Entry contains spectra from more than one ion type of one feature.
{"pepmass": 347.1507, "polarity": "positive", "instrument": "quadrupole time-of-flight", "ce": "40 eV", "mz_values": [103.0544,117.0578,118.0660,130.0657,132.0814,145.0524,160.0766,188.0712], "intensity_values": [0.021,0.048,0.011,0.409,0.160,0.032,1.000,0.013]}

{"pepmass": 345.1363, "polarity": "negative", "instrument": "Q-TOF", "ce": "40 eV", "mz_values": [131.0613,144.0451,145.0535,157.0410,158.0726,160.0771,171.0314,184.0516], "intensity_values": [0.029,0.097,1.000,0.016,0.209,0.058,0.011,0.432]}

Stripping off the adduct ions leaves 346.1434 from 347.1507 as [M+H]+; 346.1436 from 345.1363 as [M-H]-.
{"formula": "C20H18N4O2", "fragments": "from the [M-H]- precursor, 184.0516 C10H6N3O-, 160.0771 C10H10NO-, 158.0726 C9H8N3-, 144.0451 C9H6NO-", "smiles": "c1[nH]ncc1-c1cccc(NC(=O)Cc2c[nH]c3cccc(OC)c23)c1"}
